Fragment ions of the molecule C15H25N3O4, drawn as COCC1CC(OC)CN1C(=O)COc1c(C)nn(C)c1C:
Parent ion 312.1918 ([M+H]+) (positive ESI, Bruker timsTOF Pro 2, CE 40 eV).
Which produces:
142.087 100
110.061 61
80.050 49
82.066 36
125.072 33
114.092 29
98.061 29
112.076 27
139.087 27
96.058 23
123.093 17
144.103 17
100.076 14
109.077 14
130.087 13
158.118 12
